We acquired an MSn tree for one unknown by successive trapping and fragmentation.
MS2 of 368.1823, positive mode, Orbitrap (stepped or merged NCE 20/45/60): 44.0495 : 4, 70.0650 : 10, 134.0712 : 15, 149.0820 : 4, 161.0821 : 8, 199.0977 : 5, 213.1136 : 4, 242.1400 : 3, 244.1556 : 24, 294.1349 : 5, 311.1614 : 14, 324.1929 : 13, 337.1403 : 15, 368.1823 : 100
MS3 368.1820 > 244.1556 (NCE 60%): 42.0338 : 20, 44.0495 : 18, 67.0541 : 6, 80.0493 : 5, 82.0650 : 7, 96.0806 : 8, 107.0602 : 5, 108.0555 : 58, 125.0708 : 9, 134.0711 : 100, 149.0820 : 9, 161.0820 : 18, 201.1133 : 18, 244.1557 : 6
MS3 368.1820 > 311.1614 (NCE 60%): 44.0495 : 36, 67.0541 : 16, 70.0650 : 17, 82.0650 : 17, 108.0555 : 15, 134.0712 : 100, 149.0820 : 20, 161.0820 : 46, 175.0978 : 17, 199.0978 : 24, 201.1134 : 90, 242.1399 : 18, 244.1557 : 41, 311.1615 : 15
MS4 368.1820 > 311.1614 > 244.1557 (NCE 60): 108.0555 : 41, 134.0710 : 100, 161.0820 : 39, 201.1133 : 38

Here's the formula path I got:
C18H22N7O2+ -(C5H4N2O2)-> C13H18N5+
Which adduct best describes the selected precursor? [M+H]+. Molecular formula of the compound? C18H21N7O2. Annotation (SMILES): c12cc(C)nn1ccnc2N1CC2CN(c3cc(=O)n(C)c(=O)[nH]3)CC2C1.
